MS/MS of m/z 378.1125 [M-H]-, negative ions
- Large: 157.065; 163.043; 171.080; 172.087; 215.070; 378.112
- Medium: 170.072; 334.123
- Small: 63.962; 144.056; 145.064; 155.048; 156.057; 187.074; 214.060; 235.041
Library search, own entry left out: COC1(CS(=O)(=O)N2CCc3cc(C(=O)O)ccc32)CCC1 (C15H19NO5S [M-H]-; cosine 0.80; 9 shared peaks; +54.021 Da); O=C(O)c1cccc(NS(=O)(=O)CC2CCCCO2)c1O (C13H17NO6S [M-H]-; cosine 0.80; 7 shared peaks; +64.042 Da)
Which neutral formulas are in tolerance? C17H21N3O5S (-1.1 ppm), C17H18F5NO3 (-2.4 ppm), C13H24ClF2NO7 (-3.1 ppm), C14H28ClF2NO2S2 (-5.4 ppm), C23H14FN5 (-9.4 ppm); 122 CHNOPSFCl formulas within 10 ppm
What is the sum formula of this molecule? C17H21N3O5S
Fragment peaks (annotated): 334.123 C16H20N3O3S-, 172.087 C10H10N3-, 170.072 C10H8N3-, 163.043 C6H11O3S-
Substructures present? carboxylic acid; aniline nitrogen; sulfonamide; benzene ring; pyrazole
Structure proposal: C1CCCC(CS(=O)(=O)Nc2ccc(-c3nn(C)cc3C(=O)O)cc2)O1
Compound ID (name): 1-methyl-3-{4-[(oxan-2-yl)methanesulfonamido]phenyl}-1H-pyrazole-4-carboxylic acid
Instrument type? Bruker timsTOF Pro 2
Which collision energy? 40 eV
CCS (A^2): 207.7
